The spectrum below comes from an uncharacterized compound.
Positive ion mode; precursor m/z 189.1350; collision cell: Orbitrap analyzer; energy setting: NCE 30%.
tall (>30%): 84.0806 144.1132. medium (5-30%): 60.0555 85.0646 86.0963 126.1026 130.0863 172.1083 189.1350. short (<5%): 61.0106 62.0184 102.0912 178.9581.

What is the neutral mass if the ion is [M+H]+? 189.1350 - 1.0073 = 188.1277 Da.
Of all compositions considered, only C7H16N4O2 agrees within 5 ppm (error +2.1 ppm, RDBE 2).
What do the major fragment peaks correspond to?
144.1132 C6H14N3O+, loss of CH3NO
130.0863 C6H12NO2+, loss of CH5N3
126.1026 C6H12N3+, loss of CH5NO2
84.0806 C5H10N+, loss of C2H7N3O2
60.0555 CH6N3+, loss of C6H11NO2
These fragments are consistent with L-Homoarginine, C7H16N4O2 (C(CCCN=C(N)N)C(N)C(=O)O).
Natural-product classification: Amino acids and Peptides > Small peptides
Family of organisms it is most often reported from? Fabaceae
